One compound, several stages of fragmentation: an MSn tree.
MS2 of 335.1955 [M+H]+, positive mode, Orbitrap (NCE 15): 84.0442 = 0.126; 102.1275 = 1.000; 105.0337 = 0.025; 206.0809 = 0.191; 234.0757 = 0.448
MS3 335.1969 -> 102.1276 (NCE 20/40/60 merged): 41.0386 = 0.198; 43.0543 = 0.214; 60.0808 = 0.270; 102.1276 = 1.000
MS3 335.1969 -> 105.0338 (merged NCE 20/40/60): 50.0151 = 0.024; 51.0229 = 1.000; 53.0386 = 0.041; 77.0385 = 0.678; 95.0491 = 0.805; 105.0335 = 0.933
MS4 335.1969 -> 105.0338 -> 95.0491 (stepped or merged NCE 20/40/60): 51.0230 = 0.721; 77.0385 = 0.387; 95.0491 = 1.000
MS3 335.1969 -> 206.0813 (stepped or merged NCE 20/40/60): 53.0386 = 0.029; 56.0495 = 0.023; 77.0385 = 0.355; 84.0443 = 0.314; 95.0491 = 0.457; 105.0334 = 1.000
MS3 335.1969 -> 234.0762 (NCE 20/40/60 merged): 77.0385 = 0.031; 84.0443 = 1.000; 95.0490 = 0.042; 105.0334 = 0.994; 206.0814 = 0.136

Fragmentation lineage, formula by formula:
C18H27N2O4+ -(C12H11NO4)-> C6H16N+
C18H27N2O4+ -(C11H22N2O3)-> C7H5O+
C18H27N2O4+ -(C7H15NO)-> C11H12NO3+
C18H27N2O4+ -(C6H15N)-> C12H12NO4+
1. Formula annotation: C18H26N2O4
2. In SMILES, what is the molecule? CCCN(CCC)C(=O)C(CCC(=O)O)NC(=O)c1ccccc1
3. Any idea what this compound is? proglumide
